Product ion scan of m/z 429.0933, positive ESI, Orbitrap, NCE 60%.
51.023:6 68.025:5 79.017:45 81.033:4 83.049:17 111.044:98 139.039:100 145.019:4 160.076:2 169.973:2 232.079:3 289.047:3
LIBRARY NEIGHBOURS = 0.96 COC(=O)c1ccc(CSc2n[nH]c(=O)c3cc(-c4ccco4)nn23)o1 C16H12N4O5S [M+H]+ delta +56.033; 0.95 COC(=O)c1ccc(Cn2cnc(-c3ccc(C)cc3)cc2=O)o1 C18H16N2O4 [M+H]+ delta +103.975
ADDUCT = [M+H]+
FORMULA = C21H20N2O4S2
FRAGMENTS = 139.039 C7H7O3+, 111.044 C6H7O2+, 79.017 C5H3O+
SMILES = COC(=O)c1ccc(CSc2nc3c(c(=O)n2-c2cc(C)cc(C)c2)SCC3)o1
